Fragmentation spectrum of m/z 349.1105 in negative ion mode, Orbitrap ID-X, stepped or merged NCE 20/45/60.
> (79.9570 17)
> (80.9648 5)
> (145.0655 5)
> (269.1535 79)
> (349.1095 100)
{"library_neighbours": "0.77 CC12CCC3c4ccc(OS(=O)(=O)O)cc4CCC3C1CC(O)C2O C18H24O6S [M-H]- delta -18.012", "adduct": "[M-H]-", "neutral_mass": "350.1188", "formula": "C18H22O5S", "fragments": "269.1535 C18H21O2-, 145.0655 C10H9O-, 80.9648 HO3S-, 79.9570 O3S-", "class": "Lipids and lipid-like molecules > Steroids and steroid derivatives > Sulfated steroids", "np_class": "Terpenoids; Steroids", "smiles": "C1CC2C3CCc4cc(OS(=O)(=O)O)ccc4C3CCC2(C)C1=O", "name": "Estrone sulfate", "main_genus": "Homo"}
